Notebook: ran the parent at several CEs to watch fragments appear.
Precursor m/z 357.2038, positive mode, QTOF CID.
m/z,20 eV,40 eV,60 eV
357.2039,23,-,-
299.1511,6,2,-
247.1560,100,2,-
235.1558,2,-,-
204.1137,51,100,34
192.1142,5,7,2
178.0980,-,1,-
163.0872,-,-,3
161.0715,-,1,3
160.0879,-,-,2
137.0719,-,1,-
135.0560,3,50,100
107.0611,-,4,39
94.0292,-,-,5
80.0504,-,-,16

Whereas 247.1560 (C13H19N4O+) is the most intense fragment under gentle conditions, 135.0560 (C7H7N2O+) prevails under harsh ones.
ADDUCT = [M+H]+
FRAGMENTS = 247.1560 C13H19N4O+; 204.1137 C11H14N3O+; 135.0560 C7H7N2O+; 107.0611 C6H7N2+; 80.0504 C5H6N+
FORMULA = C18H24N6O2
SMILES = Cc1ncc(C(=O)N2CCCN(Cc3noc(C4CC4)n3)CC2)c(C)n1
